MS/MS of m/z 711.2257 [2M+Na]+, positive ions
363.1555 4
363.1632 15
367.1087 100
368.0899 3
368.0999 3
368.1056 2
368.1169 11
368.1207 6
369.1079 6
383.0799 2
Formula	C18H20N2O3S
Instrument	Bruker timsTOF Pro 2
Collision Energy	40 eV
Ccs	257.9
